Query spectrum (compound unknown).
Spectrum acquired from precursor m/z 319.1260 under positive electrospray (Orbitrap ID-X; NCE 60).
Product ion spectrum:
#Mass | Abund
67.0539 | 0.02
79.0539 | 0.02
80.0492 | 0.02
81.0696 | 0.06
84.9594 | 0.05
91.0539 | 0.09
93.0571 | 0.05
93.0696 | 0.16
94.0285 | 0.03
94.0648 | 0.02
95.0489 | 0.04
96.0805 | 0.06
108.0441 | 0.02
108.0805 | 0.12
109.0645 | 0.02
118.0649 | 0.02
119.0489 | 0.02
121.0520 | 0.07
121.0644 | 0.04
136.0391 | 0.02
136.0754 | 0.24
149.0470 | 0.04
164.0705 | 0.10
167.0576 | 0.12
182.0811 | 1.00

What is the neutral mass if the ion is [M+H]+? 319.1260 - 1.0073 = 318.1187 Da.
29 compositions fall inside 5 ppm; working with C14H17F3N2O3 (-1.3 ppm; RDBE 6).
Reading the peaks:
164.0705 C9H10NO2+, loss of C5H8F3NO
149.0470 C8H7NO2+, loss of C6H11F3NO
136.0754 C8H10NO+, loss of C6H8F3NO2
121.0520 C7H7NO+, loss of C7H11F3NO2
108.0805 C7H10N+, loss of C7H8F3NO3
96.0805 C6H10N+, loss of C8H8F3NO3
93.0571 C6H7N+, loss of C8H11F3NO3
Identified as CC(C)c1ccc(C(=O)N2CCOC(C(F)(F)F)C2)c(=O)[nH]1 (molecular formula C14H17F3N2O3).
